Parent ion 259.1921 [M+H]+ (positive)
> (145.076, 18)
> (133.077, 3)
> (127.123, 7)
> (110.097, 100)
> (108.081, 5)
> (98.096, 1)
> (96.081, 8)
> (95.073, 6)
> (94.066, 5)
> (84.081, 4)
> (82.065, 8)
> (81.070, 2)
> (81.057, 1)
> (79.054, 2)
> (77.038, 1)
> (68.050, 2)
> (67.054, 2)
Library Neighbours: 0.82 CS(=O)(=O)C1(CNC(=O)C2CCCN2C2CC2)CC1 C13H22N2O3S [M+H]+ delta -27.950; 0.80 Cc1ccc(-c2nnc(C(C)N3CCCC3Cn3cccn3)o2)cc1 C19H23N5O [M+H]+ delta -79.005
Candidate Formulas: C15H22N4 (+1.5 ppm), C12H23FN4O (-3.0 ppm), C14H27ClN2 (-5.6 ppm); 4 CHNOPSFCl formulas within 10 ppm
Formula: C15H22N4
Fragments: 145.076 C9H9N2+; 127.123 C7H15N2+; 110.097 C7H12N+; 108.081 C7H10N+; 96.081 C6H10N+; 95.073 C6H9N+; 94.066 C6H8N+; 82.065 C5H8N+
Diagnostic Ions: 84.081 = tetrahydropyridinium (piperidine type)
Smiles: Cn1c(CN2CCC(CN)CC2)nc2ccccc21
Instrument: Bruker timsTOF Pro 2
Collision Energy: 40 eV
Ccs: 164.0
